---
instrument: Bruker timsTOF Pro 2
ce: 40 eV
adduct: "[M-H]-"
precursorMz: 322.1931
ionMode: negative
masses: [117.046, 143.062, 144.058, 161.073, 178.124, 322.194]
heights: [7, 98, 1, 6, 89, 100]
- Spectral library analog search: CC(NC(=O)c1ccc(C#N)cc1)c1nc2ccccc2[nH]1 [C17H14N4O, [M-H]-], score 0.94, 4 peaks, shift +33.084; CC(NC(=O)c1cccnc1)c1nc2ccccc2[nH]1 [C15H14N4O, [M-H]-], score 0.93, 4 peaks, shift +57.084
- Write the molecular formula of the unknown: C20H25N3O
- Does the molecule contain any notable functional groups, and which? amide; benzene ring; imidazole
- Proposed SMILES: CC(NC(=O)C12CC3CC(CC(C3)C1)C2)c1nc2ccccc2[nH]1
